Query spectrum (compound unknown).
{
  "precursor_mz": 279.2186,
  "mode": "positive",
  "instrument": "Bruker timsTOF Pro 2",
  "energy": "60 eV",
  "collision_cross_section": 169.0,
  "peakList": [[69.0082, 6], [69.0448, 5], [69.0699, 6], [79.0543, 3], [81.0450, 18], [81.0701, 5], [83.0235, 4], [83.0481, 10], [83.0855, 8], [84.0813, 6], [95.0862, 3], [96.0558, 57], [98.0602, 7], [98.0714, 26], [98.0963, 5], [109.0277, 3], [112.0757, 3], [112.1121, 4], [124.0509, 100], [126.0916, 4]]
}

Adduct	[M+H]+
Neutral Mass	278.2107
Precursor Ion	C15H27N4O+
Fragments	124.0509 C5H6N3O+; 98.0714 C4H8N3+; 96.0558 C4H6N3+
Formula	C15H26N4O
Rdbe	5
Groups	urea; pyrazole
Smiles	CC(C)CC1CCCCCN1C(=O)Nc1ccn(C)n1
